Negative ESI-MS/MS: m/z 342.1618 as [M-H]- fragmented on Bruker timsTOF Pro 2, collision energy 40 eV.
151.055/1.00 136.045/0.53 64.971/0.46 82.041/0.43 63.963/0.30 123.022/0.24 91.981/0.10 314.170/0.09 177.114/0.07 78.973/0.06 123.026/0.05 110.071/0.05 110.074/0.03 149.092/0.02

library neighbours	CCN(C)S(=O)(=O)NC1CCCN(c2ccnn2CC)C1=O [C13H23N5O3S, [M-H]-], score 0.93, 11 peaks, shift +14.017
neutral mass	343.1678
candidate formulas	C11H24ClF2N7O (-2.4 ppm), C14H25N5O3S (+3.7 ppm), C11H29N5O3S2 (-6.1 ppm); 42 CHNOPSFCl formulas within 10 ppm
formula	C14H25N5O3S
fragments	177.114 C9H13N4-; 151.055 C4H11N2O2S-; 136.045 C4H10NO2S-; 123.022 C2H7N2O2S-; 91.981 CH2NO2S-; 82.041 C3H4N3-; 64.971 HO2S-; 63.963 O2S-
smiles	CCN(CC)S(=O)(=O)NC1CCCN(c2ccnn2CC)C1=O
